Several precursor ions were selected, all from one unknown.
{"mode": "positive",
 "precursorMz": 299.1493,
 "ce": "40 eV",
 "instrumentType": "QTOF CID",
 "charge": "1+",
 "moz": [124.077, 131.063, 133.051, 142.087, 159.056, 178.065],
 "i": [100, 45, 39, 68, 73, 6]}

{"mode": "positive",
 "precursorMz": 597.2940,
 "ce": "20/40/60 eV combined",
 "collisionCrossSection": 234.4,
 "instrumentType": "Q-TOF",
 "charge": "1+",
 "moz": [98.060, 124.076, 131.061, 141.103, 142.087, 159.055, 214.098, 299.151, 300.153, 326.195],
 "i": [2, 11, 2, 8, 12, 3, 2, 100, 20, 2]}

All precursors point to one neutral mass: 298.1420 from 299.1493 as [M+H]+; 298.1434 from 597.2940 as [2M+H]+.
formula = C16H18N4O2
fragments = from the [2M+H]+ precursor, 299.151 C16H19N4O2+; 159.055 C9H7N2O+; 141.103 C7H13N2O+; 124.076 C7H10NO+
smiles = c1c(CC(=O)N2CC(N3CCCC3=O)C2)ccc2cn[nH]c12
name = 1-{1-[2-(1H-indazol-6-yl)acetyl]azetidin-3-yl}pyrrolidin-2-one
